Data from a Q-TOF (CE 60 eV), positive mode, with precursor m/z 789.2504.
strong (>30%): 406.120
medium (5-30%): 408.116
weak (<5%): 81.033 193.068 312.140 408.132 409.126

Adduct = [2M+Na]+
Neutral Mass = 383.1304
Formula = C20H21N3O3S
Smiles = CC(C)NS(=O)(=O)c1cccc(CNC(=O)c2ccc3ccccc3n2)c1
Name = N-({3-[(propan-2-yl)sulfamoyl]phenyl}methyl)quinoline-2-carboxamide
